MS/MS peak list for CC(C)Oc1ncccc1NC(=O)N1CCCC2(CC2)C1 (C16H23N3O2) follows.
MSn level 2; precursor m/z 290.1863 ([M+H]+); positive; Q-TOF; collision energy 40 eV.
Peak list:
138.0922 = 5 "C8H12NO+" / 137.0351 = 100 "C6H5N2O2+" / 119.0247 = 11 "C6H3N2O+" / 112.1126 = 26 "C7H14N+" / 110.0969 = 3 "C7H12N+" / 109.0401 = 7 "C5H5N2O+" / 96.0809 = 3 "C6H10N+" / 95.0860 = 30 "C7H11+" /
93.0701 = 5 "C7H9+" / 91.0294 = 3 "C5H3N2+" / 81.0452 = 4 "C4H5N2+"
Ion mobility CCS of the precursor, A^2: 173.2
